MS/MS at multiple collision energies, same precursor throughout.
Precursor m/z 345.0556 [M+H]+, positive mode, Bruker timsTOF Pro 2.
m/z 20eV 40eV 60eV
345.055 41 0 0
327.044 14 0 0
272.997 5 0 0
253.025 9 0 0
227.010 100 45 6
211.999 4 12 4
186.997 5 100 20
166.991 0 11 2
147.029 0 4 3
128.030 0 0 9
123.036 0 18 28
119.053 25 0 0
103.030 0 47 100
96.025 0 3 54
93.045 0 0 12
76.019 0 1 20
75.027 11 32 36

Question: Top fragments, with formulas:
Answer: 327.044 C11H14F3N2O2S2+; 227.010 C6H6F3N2O2S+; 211.999 C6H5F3NO2S+; 186.997 C6H4FN2O2S+; 119.053 C5H11OS+; 75.027 C3H7S+
Question: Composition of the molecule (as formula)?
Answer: C11H15F3N2O3S2
Question: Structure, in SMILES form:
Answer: O=S(=O)(NC(C)C(CO)SC)c1cccnc1C(F)(F)F
